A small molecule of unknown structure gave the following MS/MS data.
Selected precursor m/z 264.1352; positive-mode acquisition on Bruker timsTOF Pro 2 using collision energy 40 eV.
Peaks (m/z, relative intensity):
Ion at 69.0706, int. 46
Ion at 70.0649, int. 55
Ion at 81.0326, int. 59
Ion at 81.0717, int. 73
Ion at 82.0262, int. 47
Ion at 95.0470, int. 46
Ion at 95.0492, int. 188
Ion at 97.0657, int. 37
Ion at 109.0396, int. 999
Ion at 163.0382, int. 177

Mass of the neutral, [M+H-H2O]+ basis: 264.1352 + 17.0033 = 281.1385 Da
Entry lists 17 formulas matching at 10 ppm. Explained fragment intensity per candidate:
C13H19N3O4 +3.3 ppm, 97%
C11H16FN7O -5.5 ppm, 88%
C8H17F2N7O2 -9.6 ppm, 90%
Note: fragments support C13H19N3O4 best. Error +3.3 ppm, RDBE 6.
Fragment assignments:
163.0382 C9H7O3+, loss of C4H11N3
109.0396 C5H5N2O+, loss of C8H13NO2
97.0657 C6H9O+, loss of C7H9N3O2
95.0492 C6H7O+, loss of C7H11N3O2
81.0717 C6H9+, loss of C7H9N3O3
81.0326 C5H5O+, loss of C8H13N3O2
70.0649 C4H8N+, loss of C9H10N2O3
69.0706 C5H9+, loss of C8H9N3O3
The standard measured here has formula C13H19N3O4 and structure Cn1cc(C(=O)NCC(C(=O)O)C2CCOCC2)cn1.
